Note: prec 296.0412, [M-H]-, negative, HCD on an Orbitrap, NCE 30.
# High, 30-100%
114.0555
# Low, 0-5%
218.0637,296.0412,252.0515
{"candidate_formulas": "C12H11NO8 (0.0 ppm), C7H16N5O2PS2 (+0.6 ppm), C15H14Cl2FN (-0.9 ppm), C13H15NO3S2 (-2.9 ppm), C13H12FNO4S (+4.6 ppm); 23 CHNOPSFCl formulas within 5 ppm", "formula": "C13H15NO3S2", "rdbe": "7", "groups": "carboxylic acid; amide; thioether; pyrrolidine; thiophene", "smiles": "O=C(O)C1CCCN1C(=O)C1SCCc2sccc21"}
